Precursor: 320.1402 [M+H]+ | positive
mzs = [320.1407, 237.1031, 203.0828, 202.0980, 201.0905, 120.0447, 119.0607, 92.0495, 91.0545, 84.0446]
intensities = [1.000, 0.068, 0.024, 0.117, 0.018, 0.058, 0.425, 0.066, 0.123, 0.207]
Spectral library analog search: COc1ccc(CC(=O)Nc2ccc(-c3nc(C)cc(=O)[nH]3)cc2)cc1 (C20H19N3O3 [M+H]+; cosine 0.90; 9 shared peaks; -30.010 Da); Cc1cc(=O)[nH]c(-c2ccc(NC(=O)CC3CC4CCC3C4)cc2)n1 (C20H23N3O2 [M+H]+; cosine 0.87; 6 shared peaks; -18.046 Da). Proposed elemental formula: C19H17N3O2. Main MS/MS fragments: 202.0980 C11H12N3O+; 92.0495 C6H6N+; 91.0545 C7H7+. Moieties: amide, benzene ring, pyrimidine. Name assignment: N-[4-(4-methyl-6-oxo-1,6-dihydropyrimidin-2-yl)phenyl]-2-phenylacetamide. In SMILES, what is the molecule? N(C(=O)Cc1ccccc1)c1ccc(-c2nc(C)cc(=O)[nH]2)cc1. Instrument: Bruker timsTOF Pro 2. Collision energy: stepped 20/40/60 eV. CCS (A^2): 185.3.
